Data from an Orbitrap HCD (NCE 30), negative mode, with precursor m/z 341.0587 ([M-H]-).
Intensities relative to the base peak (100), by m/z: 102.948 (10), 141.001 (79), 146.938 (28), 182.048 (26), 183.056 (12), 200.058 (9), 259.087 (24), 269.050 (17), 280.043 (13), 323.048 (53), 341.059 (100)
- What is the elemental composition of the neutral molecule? C17H14N2O4S
- Based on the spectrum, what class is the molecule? Benzene and substituted derivatives / Sulfanilides
- Any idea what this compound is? oxamflatin
- Give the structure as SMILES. N(O)C(=O)C=CC#Cc1cccc(NS(=O)(=O)c2ccccc2)c1
